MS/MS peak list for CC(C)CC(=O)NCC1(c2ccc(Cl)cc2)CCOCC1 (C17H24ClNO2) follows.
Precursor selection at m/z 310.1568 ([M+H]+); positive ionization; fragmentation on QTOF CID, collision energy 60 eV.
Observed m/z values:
{89.0388 <10>[C7H5+]  99.0002 <4>  103.0547 <4>[C8H7+]  115.0551 <6>[C9H7+]  116.0618 <4>[C9H8+]  125.0159 <100>[C7H6Cl+]  127.0551 <13>[C10H7+]  128.0629 <25>[C10H8+]  129.0700 <16>[C10H9+]  130.0779 <11>[C10H10+]  141.0708 <11>[C11H9+]  149.0166 <3>[C9H6Cl+]  156.0935 <3>[C12H12+]  162.0234 <3>[C10H7Cl+]  163.0308 <3>[C10H8Cl+]}
CCS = 175.3
